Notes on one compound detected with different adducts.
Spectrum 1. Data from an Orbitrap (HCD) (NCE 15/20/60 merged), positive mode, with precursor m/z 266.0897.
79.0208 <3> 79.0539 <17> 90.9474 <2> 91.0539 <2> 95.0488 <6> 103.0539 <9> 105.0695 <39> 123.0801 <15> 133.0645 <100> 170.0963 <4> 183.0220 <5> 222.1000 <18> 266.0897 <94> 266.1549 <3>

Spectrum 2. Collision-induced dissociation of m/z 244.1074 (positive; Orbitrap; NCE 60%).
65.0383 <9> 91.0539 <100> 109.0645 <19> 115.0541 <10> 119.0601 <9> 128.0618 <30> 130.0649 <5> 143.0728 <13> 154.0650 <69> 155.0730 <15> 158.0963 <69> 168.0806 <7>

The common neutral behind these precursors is 243.1005 from 266.0897 as [M+Na]+; 243.1001 from 244.1074 as [M+H]+.
FORMULA: C13H13N3O2
FRAGMENTS: from the [M+Na]+ precursor, 222.1000 C12H13N3Na+; 79.0539 C6H7+
SMILES: c1(-n2nnc(C(=O)O)c2C2CC2)ccc(C)cc1
